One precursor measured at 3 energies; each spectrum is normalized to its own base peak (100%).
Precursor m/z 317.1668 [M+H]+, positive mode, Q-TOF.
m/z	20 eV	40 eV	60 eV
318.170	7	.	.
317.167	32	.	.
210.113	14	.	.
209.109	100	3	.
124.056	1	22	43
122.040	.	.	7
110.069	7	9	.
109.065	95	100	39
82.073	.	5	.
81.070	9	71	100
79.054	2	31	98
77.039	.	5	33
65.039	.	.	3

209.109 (C11H14FN2O+) rules the low-energy spectrum, and 81.070 (C6H9+) rules the high-energy one.
Composition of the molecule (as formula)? C18H21FN2O2
Annotated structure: CN(C(=O)C1C2CCCC21)C1CCN(c2ccccc2F)C1=O
